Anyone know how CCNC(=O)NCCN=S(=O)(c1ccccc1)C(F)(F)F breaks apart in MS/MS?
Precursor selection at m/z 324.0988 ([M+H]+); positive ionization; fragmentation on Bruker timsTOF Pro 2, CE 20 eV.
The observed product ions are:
m/z | 115.0870 | 125.0062 | 210.0199 | 236.0358 | 253.0623 | 279.0414 | 324.0994
rel. int. | 100 | 4 | 3 | 26 | 44 | 8 | 2
assignment | C5H11N2O+ | - | C7H7F3NOS+ | C9H9F3NOS+ | C9H12F3N2OS+ | C10H10F3N2O2S+ | C12H17F3N3O2S+
